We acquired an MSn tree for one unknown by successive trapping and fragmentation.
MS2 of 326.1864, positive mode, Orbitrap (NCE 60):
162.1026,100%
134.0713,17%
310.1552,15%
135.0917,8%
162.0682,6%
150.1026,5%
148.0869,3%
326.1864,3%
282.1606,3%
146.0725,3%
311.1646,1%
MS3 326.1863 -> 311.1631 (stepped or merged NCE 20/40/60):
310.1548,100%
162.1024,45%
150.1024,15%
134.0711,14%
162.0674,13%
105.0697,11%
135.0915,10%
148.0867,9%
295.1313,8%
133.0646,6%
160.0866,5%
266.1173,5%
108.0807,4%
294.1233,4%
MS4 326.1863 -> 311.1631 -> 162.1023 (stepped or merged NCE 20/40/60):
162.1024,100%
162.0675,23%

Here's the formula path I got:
C19H24N3O2+ -(CH3)-> C18H21N3O2+ -(C9H9O2)-> C9H12N3+
How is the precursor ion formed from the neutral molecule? [M+H]+
What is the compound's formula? C19H23N3O2
Which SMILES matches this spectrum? COc1cc2c(cc1OC)CN(c1ncnc3c1CCCC3)CC2
